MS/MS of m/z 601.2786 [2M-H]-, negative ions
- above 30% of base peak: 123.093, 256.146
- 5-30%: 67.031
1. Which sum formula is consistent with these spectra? C16H19N3O3
2. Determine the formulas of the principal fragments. 256.146 C15H18N3O-, 123.093 C7H11N2-, 67.031 C3H3N2-
3. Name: 2-{2-[1-(2-methylpropyl)-1H-pyrazole-4-amido]phenyl}acetic acid
4. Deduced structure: CC(C)Cn1cc(C(=O)Nc2ccccc2CC(=O)O)cn1
5. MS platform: Bruker timsTOF Pro 2
6. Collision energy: 60 eV
7. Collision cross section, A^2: 241.7
